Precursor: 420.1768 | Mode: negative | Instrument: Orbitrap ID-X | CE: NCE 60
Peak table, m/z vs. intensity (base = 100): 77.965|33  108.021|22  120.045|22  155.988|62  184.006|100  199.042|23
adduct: [M-H]-
formula: C21H28FN3O3S
smiles: CCCOc1ccc(S(=O)(=O)NCCN2CCN(c3ccc(F)cc3)CC2)cc1
